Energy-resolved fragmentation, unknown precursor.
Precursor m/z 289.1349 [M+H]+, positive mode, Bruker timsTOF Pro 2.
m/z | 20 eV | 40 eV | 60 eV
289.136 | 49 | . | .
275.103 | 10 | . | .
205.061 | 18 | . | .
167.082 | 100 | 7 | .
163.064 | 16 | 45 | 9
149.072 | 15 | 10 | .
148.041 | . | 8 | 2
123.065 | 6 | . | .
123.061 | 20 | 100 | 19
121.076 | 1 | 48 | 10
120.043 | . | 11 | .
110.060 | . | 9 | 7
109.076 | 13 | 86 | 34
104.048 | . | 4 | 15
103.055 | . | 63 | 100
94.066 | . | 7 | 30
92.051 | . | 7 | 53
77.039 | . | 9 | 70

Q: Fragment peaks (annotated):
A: 163.064 C9H9NO2+, 123.061 C8H8F+, 121.076 C7H9N2+, 120.043 C7H6NO+, 109.076 C6H9N2+, 104.048 C7H6N+, 103.055 C8H7+, 77.039 C6H5+
Q: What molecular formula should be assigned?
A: C16H17FN2O2
Q: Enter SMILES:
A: CC(Nc1cccc(NC(=O)CO)c1)c1cccc(F)c1
